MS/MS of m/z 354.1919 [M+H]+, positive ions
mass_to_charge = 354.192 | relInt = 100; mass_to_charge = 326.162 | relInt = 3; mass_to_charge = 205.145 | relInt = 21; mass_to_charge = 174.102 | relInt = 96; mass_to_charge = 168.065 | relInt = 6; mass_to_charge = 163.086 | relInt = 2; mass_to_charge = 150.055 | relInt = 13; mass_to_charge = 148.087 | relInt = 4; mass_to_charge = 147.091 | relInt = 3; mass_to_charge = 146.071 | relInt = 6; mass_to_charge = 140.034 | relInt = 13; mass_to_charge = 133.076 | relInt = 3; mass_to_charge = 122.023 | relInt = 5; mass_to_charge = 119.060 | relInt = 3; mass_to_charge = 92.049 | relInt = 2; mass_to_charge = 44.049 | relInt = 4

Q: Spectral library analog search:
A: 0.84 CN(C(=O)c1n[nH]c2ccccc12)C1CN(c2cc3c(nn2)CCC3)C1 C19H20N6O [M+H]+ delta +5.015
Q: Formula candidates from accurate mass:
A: C19H23N5O2 (-1.6 ppm), C10H25FN9O2P (-1.9 ppm), C18H27NO6 (+2.2 ppm), C13H29Cl2N7 (-4.3 ppm); 18 CHNOPSFCl formulas within 5 ppm
Q: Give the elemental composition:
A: C19H23N5O2
Q: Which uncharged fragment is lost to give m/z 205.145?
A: C8H7NO2
Q: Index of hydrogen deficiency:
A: 11
Q: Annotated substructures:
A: amide; pyridine
Q: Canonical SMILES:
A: CCOc1ncccc1C(=O)N(C)C1CN(c2cc3c(nn2)CCC3)C1
Q: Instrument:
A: Orbitrap ID-X
Q: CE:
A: NCE 20/45/60 merged
